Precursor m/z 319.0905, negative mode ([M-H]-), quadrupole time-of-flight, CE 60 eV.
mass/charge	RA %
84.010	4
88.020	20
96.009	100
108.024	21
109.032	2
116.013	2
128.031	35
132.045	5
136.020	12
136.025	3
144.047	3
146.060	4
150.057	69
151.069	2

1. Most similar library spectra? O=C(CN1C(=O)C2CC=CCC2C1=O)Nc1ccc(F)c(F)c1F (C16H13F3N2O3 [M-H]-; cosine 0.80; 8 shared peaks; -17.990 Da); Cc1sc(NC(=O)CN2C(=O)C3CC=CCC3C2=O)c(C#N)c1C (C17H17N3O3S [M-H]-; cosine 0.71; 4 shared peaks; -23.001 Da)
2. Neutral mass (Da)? 320.0972
3. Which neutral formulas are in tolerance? C16H14F2N2O3 (+1.6 ppm), C10H16N4O8 (+3.0 ppm), C21H17ClO (+3.1 ppm), C14H19F2O4P (-3.5 ppm), C11H23ClF2N2S2 (+5.8 ppm); 71 CHNOPSFCl formulas within 10 ppm
4. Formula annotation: C16H14F2N2O3
5. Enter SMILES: N1(CC(=O)Nc2cc(F)ccc2F)C(=O)C2CC=CCC2C1=O
